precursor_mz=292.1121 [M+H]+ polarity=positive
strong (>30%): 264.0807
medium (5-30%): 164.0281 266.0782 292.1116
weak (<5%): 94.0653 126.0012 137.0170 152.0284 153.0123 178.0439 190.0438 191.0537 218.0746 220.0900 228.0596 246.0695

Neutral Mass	291.1041
Candidate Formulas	C9H20F2NO5P (+0.4 ppm), C14H17N3O2S (+2.3 ppm), C9H12F3N7O (-2.5 ppm), C13H19ClFNO3 (+3.7 ppm), C12H19FNO4P (+4.3 ppm); 35 CHNOPSFCl formulas within 10 ppm
Formula	C14H17N3O2S
Fragments	264.0807 C12H14N3O2S+, 218.0746 C11H12N3S+, 164.0281 C7H6N3S+
Neutral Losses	C2H4 (ethylene) to 264.0807
Smiles	CCOC(=O)C1CCCN(c2ncnc3sccc23)C1
Instrument	Bruker timsTOF Pro 2
Collision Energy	40 eV
Ccs	163.2
